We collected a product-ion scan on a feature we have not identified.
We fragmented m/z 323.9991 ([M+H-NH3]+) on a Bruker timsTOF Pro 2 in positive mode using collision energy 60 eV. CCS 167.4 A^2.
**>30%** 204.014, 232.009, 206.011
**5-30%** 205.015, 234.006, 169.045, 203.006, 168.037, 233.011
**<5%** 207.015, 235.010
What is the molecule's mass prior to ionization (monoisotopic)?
340.0182
Ion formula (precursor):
C15H9Cl2FNO2+
Note: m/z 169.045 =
C12H6F+
Provide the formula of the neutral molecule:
C15H11Cl2FN2O2
What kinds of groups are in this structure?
amide; benzene ring; aryl fluoride; aryl chloride
Best-matching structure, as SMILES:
NC(=O)CNC(=O)c1ccc(F)cc1-c1ccc(Cl)c(Cl)c1
Can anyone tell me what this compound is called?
2-({3',4'-dichloro-5-fluoro-[1,1'-biphenyl]-2-yl}formamido)acetamide
